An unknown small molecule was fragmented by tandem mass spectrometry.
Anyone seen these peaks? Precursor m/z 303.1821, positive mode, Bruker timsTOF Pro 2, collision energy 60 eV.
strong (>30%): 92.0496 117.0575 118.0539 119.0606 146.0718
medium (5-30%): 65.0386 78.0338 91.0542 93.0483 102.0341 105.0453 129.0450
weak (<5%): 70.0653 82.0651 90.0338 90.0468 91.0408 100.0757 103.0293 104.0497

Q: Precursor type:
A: [M+H]+
Q: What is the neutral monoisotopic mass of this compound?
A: 302.1743
Q: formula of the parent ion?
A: C16H23N4O2+
Q: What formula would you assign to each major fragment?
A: 146.0718 C8H8N3+; 129.0450 C8H5N2+; 117.0575 C8H7N+; 102.0341 C7H4N+; 100.0757 C5H10NO+; 92.0496 C6H6N+; 78.0338 C5H4N+; 65.0386 C5H5+
Q: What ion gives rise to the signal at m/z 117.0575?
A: C8H7N+
Q: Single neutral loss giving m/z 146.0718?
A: C8H15NO2
Q: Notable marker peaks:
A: 70.0653 = pyrrolinium (proline/pyrrolidine immonium)
Q: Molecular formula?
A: C16H22N4O2
Q: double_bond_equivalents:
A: 8
Q: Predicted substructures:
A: amide; pyridine; pyrrolidine; pyrazole
Q: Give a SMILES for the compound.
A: Cc1nn(CC(=O)N2CCC(OC(C)C)C2)c2ncccc12
Q: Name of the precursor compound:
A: 2-{3-methyl-1H-pyrazolo[3,4-b]pyridin-1-yl}-1-[(3R)-3-(propan-2-yloxy)pyrrolidin-1-yl]ethan-1-one
